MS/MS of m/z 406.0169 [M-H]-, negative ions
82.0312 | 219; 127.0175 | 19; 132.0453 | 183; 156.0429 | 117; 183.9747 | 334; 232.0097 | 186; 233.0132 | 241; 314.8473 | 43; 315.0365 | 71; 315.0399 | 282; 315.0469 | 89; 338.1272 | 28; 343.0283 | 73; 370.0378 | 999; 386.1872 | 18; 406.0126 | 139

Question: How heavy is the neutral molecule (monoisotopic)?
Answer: 407.0240
Question: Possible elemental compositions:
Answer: C18H12Cl2FN3O3 (+0.5 ppm), C14H12F2NO9P (+5.9 ppm), C20H7F6NS (+9.4 ppm); 239 CHNOPSFCl formulas within 10 ppm
Question: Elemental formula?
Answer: C18H12Cl2FN3O3
Question: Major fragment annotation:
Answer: 370.0378 C18H10ClFN3O3-; 343.0283 C17H9ClFN2O3-; 315.0365 C16H9ClFN2O2-
Question: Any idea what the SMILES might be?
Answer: Cc1onc(-c2ccc(Cl)cc2Cl)c1C(=O)Nc1ccc(F)c(C(N)=O)c1
Question: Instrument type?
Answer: Bruker timsTOF Pro 2
Question: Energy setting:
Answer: stepped 20/40/60 eV
Question: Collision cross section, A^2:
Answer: 190.7
